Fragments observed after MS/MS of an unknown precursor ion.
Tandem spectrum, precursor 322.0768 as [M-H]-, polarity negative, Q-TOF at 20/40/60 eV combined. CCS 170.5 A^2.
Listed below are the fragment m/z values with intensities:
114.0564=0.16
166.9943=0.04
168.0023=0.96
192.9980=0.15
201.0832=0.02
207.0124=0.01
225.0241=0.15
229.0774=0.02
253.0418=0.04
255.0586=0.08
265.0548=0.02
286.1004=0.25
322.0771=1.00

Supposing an [M-H]- ion, M works out to 322.0768 + 1.0073 = 323.0841 Da.
Exam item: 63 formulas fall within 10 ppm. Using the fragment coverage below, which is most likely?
C15H15ClFN3O2 +1.2 ppm, 92%
C14H15FN3O3P +1.8 ppm, 84%
C7H19ClFN5O4S +3.2 ppm, 90%
C10H16Cl2FN7 +3.9 ppm, 78%
Candidate C15H15ClFN3O2 preferred (+1.2 ppm, RDBE 9); candidates such as C7H19ClFN5O4S achieve the same coverage only with more heteroatom kinds.
Sub-formulas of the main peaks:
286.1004 C15H13FN3O2-, loss of hydrogen chloride (ClH)
253.0418 C14H6FN2O2-, loss of CH8ClN
225.0241 C10H7ClFN2O-, loss of C5H7NO
192.9980 C9H3ClFN2-, loss of C6H11NO2
168.0023 C8H4ClFN-, loss of C7H10N2O2
166.9943 C8H3ClFN-, loss of C7H11N2O2
Identified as CNC(=O)C1CCCN1C(=O)c1[nH]c2ccc(F)cc2c1Cl (molecular formula C15H15ClFN3O2).
